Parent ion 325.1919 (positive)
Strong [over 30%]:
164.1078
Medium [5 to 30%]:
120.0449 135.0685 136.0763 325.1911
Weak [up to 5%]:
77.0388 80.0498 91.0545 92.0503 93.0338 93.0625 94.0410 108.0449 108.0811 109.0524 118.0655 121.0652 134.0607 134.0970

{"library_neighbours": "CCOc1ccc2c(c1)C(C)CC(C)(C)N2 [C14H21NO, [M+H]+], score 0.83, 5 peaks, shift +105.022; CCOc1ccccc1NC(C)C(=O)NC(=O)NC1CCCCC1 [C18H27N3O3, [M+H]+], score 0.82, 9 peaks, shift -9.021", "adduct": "[M+H]+", "candidate_formulas": "C20H24N2O2 (+2.6 ppm), C15H22F2N6 (-8.6 ppm), C14H29ClN2O4 (+9.4 ppm); 28 CHNOPSFCl formulas within 10 ppm", "formula": "C20H24N2O2", "fragments": "164.1078 C10H14NO+, 136.0763 C8H10NO+, 135.0685 C8H9NO+, 120.0449 C7H6NO+, 92.0503 C6H6N+", "name": "2-[(2-ethoxyphenyl)amino]-1-(1,2,3,4-tetrahydroisoquinolin-2-yl)propan-1-one", "smiles": "CCOc1ccccc1NC(C)C(=O)N1CCc2ccccc2C1", "instrument": "Bruker timsTOF Pro 2", "collision_energy": "20/40/60 eV combined", "ccs": "179.5"}
